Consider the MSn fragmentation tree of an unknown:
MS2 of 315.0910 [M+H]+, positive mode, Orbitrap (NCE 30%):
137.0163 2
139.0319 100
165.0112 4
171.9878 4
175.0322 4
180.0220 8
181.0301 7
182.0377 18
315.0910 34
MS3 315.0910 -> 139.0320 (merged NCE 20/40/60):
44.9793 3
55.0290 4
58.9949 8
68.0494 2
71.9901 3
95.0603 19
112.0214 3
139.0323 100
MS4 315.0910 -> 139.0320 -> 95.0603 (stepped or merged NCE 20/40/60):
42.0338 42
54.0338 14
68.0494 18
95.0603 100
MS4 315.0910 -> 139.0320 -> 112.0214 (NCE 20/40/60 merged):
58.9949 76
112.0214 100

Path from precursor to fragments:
C15H15N4O2S+ -(C9H8N2O2)-> C6H7N2S+ -(CS)-> C5H7N2+
C15H15N4O2S+ -(C9H8N2O2)-> C6H7N2S+ -(CHN)-> C5H6NS+
1. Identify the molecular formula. C15H14N4O2S
2. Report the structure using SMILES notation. N(=Cc1cccc(OC)c1)NC(=O)c1c(C)nc2sccn12
